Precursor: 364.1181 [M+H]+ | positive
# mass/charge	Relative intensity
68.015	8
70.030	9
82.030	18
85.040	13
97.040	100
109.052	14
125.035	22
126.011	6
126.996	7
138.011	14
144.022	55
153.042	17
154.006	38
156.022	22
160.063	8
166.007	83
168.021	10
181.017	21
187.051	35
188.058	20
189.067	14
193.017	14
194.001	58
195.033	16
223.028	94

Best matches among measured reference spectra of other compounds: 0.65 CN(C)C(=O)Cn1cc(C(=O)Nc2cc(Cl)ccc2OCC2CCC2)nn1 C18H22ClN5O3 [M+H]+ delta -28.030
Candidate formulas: C21H17NO5 (+0.4 ppm), C16H18ClN5O3 (+2.8 ppm), C11H24ClFN3O5P (-4.9 ppm), C19H22FNOS2 (-5.1 ppm), C19H14FN5O2 (-6.4 ppm); 104 CHNOPSFCl formulas within 10 ppm
Determine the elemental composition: C16H18ClN5O3
Write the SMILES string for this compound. c1c(Cl)ccc(OCC2CCC2)c1NC(=O)c1cn(CC(N)=O)nn1
Which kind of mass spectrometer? Bruker timsTOF Pro 2
Which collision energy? 40 eV
Collision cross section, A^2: 266.9
